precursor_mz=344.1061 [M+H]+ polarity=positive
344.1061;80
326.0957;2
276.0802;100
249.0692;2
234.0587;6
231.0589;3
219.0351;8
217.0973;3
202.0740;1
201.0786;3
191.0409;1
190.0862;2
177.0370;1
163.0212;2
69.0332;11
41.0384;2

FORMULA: C17H17N3O3S
FRAGMENTS: 276.0802 C13H14N3O2S+, 231.0589 C12H11N2OS+, 69.0332 C4H5O+
SMILES: Cc1sc(NC(=O)C2CC2)nc1-c1ccc2c(c1)N(C)C(=O)CO2
INSTRUMENT: Orbitrap ID-X
COLLISION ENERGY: stepped or merged NCE 20/30/60
